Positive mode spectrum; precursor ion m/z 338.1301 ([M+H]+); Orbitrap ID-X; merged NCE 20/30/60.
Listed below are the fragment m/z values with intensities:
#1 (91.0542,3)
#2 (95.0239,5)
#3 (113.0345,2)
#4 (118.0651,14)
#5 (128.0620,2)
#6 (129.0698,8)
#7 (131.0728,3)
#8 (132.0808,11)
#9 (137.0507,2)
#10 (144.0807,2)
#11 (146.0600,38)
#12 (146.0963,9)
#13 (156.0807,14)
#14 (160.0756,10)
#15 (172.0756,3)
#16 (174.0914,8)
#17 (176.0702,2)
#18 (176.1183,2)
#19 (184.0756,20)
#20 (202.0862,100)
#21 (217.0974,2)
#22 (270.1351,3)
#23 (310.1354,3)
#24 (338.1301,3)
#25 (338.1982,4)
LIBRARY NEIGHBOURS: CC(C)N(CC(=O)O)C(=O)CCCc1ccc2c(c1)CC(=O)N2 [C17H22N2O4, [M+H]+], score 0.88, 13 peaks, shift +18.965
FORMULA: C19H16FN3O2
PRECURSOR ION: C19H17FN3O2+
FRAGMENTS: 184.0756 C12H10NO+; 174.0914 C11H12NO+; 160.0756 C10H10NO+; 156.0807 C11H10N+; 146.0963 C10H12N+; 146.0600 C9H8NO+; 132.0808 C9H10N+; 118.0651 C8H8N+
DIAGNOSTIC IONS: 91.0542 = benzyl/tropylium
SMILES: O=C1Cc2cc(CCCc3nc(-c4ccc(F)cc4)no3)ccc2N1
